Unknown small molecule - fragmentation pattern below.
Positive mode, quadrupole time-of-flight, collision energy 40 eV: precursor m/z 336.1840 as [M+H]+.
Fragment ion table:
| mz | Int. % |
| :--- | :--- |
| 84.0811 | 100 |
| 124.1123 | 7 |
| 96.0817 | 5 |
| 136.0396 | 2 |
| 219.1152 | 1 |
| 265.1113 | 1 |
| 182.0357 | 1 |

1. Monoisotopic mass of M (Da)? 335.1764
2. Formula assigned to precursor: C18H27ClN3O+
3. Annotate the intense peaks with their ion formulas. 124.1123 C8H14N+; 96.0817 C6H10N+; 84.0811 C5H10N+
4. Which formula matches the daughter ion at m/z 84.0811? C5H10N+
5. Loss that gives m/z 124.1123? C10H13ClN2O
6. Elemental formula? C18H26ClN3O
7. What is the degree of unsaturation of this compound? 7
8. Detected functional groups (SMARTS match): amide, tertiary amine, benzene ring, pyrrolidine, aryl chloride
9. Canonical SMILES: O=C(CCN1CCC(CN2CCCC2)C1)Nc1ccc(Cl)cc1
10. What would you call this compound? N-(4-chlorophenyl)-3-{3-[(pyrrolidin-1-yl)methyl]pyrrolidin-1-yl}propanamide
